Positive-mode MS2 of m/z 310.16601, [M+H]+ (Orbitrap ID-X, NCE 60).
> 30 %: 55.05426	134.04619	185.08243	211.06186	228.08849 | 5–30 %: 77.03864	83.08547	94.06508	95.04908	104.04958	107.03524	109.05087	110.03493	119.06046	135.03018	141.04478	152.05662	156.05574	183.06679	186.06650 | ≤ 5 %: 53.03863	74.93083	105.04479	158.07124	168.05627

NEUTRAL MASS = 309.1590
PRECURSOR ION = C17H20N5O+
FRAGMENTS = 228.08849 C11H10N5O+; 211.06186 C11H7N4O+; 185.08243 C10H9N4+; 134.04619 C5H4N5+; 55.05426 C4H7+
DIAGNOSTIC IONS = 77.03864 = phenyl
FORMULA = C17H19N5O
RDBE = 11
GROUPS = benzene ring, imidazole, pyrimidine
SMILES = c1ccc(Oc2nc(NC3CCCCC3)c3[nH]cnc3n2)cc1
